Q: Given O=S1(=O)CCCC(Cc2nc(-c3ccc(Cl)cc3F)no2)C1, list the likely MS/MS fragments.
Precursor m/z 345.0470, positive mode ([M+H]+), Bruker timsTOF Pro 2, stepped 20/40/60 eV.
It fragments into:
big peaks (> 30 %): 81.070, 147.048, 175.043, 345.048. mid-size peaks (5–30 %): 79.055, 171.013. small peaks (≤ 5 %): 77.039, 83.086.
